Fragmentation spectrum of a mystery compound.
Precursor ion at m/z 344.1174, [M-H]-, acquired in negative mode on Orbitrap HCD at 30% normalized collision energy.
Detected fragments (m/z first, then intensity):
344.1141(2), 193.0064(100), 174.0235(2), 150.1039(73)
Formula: C18H20ClN3O2
Groups: amide, benzene ring, piperidine, pyrazole, aryl chloride
Smiles: O=C(Cc1cc(Cl)cc2c1OCC2)N1CCCC(c2ccn[nH]2)C1
